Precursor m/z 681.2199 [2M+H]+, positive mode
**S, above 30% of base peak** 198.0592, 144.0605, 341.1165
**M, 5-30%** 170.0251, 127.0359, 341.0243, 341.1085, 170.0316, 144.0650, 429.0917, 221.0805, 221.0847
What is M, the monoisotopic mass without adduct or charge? 340.1057. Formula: C16H18F2N2O2S. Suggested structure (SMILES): c1ccc(S(N)(=O)=O)cc1C(CC)NCc1cc(F)ccc1F. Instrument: Bruker timsTOF Pro 2. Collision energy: 40 eV. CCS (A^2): 241.2.
